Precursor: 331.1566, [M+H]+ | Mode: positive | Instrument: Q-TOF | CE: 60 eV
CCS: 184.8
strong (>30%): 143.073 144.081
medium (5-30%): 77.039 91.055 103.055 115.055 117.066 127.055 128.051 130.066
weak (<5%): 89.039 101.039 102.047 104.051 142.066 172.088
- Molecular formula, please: C20H18N4O
- Label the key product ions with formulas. 144.081 C10H10N+; 143.073 C10H9N+; 130.066 C9H8N+; 128.051 C9H6N+; 115.055 C9H7+
- Double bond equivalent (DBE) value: 14
- Structure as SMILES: Cc1cc2ccccc2n1CC(=O)Nc1ccc(-c2cc[nH]n2)cc1
